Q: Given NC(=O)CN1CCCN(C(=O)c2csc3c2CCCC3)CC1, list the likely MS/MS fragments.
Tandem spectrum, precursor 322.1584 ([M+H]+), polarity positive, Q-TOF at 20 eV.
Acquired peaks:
165.0376:100[C9H9OS+] 322.1589:98[C16H24N3O2S+] 277.1374:12[C15H21N2OS+] 140.1190:10[C7H14N3+] 222.0950:9[C12H16NOS+] 167.0334:5 156.1141:3[C7H14N3O+] 279.1169:2[C14H19N2O2S+]
Ion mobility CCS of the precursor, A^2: 177.5
